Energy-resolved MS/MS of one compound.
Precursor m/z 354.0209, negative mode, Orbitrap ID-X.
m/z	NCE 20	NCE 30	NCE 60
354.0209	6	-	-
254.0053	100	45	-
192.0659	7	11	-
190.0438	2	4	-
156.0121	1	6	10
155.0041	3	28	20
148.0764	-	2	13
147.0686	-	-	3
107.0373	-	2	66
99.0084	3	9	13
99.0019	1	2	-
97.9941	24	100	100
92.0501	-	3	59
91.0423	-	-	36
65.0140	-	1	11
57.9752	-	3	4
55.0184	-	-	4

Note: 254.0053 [C9H8N3O2S2-] is the top peak at low CE, replaced by 97.9941 [C3H2N2S-] once the energy is high.
Adduct: [M-H]-
Fragments: 254.0053 C9H8N3O2S2-; 192.0659 C10H10NO3-; 155.0041 C6H5NO2S-; 148.0764 C9H10NO-; 99.0084 C4H3O3-; 97.9941 C3H2N2S-; 92.0501 C6H6N-; 91.0423 C6H5N-
Formula: C13H13N3O5S2
Class: Benzenesulfonamides
Name: succinylsulfathiazole
Smiles: O=C(O)CCC(=O)Nc1ccc(S(=O)(=O)Nc2nccs2)cc1
